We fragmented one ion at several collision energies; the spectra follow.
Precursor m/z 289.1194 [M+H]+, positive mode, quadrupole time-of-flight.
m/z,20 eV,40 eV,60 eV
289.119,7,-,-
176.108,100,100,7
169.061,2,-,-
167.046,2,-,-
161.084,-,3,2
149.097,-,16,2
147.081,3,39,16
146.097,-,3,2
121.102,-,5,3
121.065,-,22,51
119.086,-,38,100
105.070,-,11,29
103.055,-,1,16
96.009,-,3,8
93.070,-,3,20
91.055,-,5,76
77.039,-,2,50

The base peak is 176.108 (C11H14NO+) when the collision energy is low and 119.086 (C9H11+) when it is high.
fragments	176.108 C11H14NO+; 149.097 C10H13O+; 147.081 C10H11O+; 121.065 C8H9O+; 119.086 C9H11+; 105.070 C8H9+; 103.055 C8H7+; 93.070 C7H9+
formula	C15H16N2O4
smiles	Cc1ccc2c(c1)CN(Cc1nc(C(=O)O)co1)CCO2
